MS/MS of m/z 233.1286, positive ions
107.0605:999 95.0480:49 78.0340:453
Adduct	[M+H-H2O]+
Candidate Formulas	C13H18N2O3 (+0.6 ppm), C11H20F2N2S (+1.4 ppm), C8H19ClN6O (+4.0 ppm), C12H23ClO3 (-6.7 ppm), C11H15FN6 (-9.3 ppm); 9 CHNOPSFCl formulas within 10 ppm
Formula	C13H18N2O3
Fragments	107.0605 C6H7N2+, 95.0480 C6H7O+, 78.0340 C5H4N+
Rdbe	6
Smiles	O=C(O)C(CNc1ccccn1)C1CCOCC1
Instrument	Bruker timsTOF Pro 2
Collision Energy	40 eV
Ccs	150.5
